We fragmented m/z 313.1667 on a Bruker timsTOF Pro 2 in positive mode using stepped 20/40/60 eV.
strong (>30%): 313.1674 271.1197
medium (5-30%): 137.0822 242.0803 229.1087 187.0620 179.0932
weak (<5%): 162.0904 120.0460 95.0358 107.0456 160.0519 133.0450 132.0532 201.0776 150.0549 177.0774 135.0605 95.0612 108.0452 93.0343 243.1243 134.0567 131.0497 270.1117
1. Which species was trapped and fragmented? [M+H]+
2. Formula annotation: C17H20N4O2
3. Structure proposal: CCCc1cc(Oc2ccc(OC(C)C)cc2)n2ncnc2n1
